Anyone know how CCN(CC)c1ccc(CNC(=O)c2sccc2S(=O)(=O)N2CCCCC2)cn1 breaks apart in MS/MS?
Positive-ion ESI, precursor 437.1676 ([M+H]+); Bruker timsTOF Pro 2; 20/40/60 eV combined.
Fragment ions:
| m/z | Relative intensity |
| :-: | :-: |
| 163.124 | 100 |
| 437.169 | 64 |
| 135.092 | 14 |
| 178.135 | 8 |
| 94.065 | 5 |
| 148.100 | 5 |
| 110.990 | 4 |
| 107.061 | 4 |
| 150.103 | 4 |
| 134.085 | 4 |
| 151.124 | 3 |
| 258.026 | 2 |
| 148.088 | 2 |
